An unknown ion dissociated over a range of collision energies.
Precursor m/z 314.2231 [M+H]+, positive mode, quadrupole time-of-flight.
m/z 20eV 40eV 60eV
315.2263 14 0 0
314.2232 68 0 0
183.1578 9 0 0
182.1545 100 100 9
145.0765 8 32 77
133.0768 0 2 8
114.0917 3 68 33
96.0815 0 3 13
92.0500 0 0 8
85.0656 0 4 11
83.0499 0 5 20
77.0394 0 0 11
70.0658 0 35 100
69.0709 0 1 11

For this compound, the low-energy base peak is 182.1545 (C11H20NO+) and the high-energy base peak is 70.0658 (C4H8N+).
- Chemical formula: C19H27N3O
- Structure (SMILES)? Cn1c(CN(CC2CCCO2)C2CCCC2)nc2ccccc21
